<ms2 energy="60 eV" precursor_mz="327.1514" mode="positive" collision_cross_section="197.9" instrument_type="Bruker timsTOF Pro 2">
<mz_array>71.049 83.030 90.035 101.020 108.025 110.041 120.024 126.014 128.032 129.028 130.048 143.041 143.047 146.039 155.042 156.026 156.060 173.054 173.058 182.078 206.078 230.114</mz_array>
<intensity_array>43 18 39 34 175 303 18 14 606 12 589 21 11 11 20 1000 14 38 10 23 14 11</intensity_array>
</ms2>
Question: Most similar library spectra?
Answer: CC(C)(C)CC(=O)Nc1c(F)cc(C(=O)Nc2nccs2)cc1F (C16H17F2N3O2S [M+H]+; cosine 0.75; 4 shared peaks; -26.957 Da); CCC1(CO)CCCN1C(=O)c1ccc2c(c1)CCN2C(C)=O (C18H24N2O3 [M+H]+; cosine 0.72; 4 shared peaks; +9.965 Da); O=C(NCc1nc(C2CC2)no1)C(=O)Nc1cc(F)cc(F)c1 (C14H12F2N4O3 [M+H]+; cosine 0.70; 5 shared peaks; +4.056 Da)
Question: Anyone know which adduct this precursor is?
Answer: [M+H]+
Question: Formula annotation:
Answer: C16H20F2N2O3
Question: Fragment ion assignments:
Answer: 156.026 C7H4F2NO+; 130.048 C6H6F2N+; 128.032 C6H4F2N+
Question: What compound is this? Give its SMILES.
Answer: CC(C)CNC(=O)c1cc(F)c(NC(=O)C2CCCO2)c(F)c1
Question: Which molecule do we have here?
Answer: N-{2,6-difluoro-4-[(2-methylpropyl)carbamoyl]phenyl}oxolane-2-carboxamide
